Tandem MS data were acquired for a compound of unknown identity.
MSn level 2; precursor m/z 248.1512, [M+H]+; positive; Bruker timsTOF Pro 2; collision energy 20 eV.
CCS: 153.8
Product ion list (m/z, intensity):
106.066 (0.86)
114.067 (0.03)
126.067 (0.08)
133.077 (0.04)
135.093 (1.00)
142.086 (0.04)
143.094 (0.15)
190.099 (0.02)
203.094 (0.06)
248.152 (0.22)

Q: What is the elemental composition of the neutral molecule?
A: C12H17N5O
Q: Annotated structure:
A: c1ccnc(C(C)NCc2nc(N(C)C)no2)c1
